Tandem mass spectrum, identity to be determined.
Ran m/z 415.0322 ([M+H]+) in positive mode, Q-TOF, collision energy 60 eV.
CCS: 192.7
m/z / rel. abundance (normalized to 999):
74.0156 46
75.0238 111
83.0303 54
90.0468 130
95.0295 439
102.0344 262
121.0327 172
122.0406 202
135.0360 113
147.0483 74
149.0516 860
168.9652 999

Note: [M+H]+ assumed; M = 415.0322 - 1.0073 = 414.0249 Da.
Allowing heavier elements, C17H12BrFN6O fits at +2.2 ppm (RDBE 14).
With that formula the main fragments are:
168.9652 C7H6Br+, loss of C10H7FN6O
149.0516 C8H6FN2+, loss of C9H7BrN4O
135.0360 C7H4FN2+, loss of C10H9BrN4O
95.0295 C6H4F+, loss of C11H9BrN6O
Structure: n1c(-c2ccccc2F)noc1Cn1nnnc1Cc1ccc(Br)cc1 (C17H12BrFN6O).
